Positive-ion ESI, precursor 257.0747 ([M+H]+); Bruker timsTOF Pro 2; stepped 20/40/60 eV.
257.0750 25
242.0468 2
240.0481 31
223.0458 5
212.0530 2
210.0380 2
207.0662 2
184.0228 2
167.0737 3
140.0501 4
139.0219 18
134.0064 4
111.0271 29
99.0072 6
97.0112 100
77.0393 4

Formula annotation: C14H12N2OS. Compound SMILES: N#Cc1ccccc1NC(=O)CCc1ccsc1.
